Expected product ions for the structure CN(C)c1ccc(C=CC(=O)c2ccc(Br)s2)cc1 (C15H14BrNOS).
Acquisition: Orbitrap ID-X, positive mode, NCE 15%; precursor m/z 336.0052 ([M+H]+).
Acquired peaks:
Mass = 174.092 188.901 320.982 336.006
height = 13 10 2 100
